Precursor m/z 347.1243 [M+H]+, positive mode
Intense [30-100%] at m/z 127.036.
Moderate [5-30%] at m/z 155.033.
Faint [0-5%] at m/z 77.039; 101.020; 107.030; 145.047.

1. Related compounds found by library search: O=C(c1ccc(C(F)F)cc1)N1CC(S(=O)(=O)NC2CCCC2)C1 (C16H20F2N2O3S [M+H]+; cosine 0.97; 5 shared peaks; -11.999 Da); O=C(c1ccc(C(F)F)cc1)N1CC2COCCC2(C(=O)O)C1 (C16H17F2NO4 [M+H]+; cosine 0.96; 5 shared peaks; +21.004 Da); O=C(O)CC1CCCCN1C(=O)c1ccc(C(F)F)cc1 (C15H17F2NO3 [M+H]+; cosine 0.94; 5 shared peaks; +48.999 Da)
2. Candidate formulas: C15H20F2N2O3S (+2.2 ppm), C14H22N2O6S (-8.2 ppm), C12H22Cl2F2N4O (+9.1 ppm), C14H19F5O4 (-9.6 ppm); 90 CHNOPSFCl formulas within 10 ppm
3. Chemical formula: C15H20F2N2O3S
4. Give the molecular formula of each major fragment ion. 127.036 C7H5F2+
5. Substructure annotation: amide, sulfonamide, benzene ring, pyrrolidine
6. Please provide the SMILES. CC(C)NS(=O)(=O)C1CCN(C(=O)c2ccc(C(F)F)cc2)C1
7. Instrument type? Bruker timsTOF Pro 2
8. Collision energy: 60 eV
9. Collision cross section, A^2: 179.4
